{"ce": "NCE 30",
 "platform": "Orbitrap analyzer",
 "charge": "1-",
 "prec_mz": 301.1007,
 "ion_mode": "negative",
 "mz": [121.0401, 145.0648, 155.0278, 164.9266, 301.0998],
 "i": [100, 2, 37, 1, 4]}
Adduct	[M-H]-
Formula	C16H18N2O2S
Smiles	CNC(=O)c1ccsc1NC(=O)Cc1ccc(C)cc1C
